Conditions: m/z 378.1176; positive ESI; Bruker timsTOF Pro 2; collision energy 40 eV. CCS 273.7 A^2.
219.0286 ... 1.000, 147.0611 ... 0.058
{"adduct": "[M+H]+", "candidate_formulas": "C11H20Cl2F3N7 (-1.6 ppm), C19H20FNO4S (+1.6 ppm), C14H23N3O5S2 (+6.4 ppm), C16H22Cl2FN3O2 (+8.0 ppm), C15H22ClFN3O3P (+8.5 ppm); 116 CHNOPSFCl formulas within 10 ppm", "formula": "C19H20FNO4S", "fragments": "219.0286 C12H8FOS+", "smiles": "Cc1sc(C(=O)N(CC(=O)O)C2CCOCC2)cc1-c1ccc(F)cc1", "name": "2-{1-[4-(4-fluorophenyl)-5-methylthiophen-2-yl]-N-(oxan-4-yl)formamido}acetic acid"}
